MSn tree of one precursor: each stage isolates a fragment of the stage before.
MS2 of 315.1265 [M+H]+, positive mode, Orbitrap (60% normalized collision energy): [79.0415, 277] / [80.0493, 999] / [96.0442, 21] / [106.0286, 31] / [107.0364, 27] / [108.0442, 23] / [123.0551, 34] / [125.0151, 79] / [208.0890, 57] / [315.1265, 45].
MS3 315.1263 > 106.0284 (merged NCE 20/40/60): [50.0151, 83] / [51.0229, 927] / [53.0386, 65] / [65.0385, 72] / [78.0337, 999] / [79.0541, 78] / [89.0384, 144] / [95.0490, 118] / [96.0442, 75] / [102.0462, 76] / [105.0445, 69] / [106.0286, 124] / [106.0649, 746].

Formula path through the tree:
C18H20ClN2O+ -(C12H16ClN)-> C6H4NO+
formula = C18H19ClN2O
smiles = C1CCCC(c2ccc(Cl)cc2)CN1C(=O)c1ccncc1
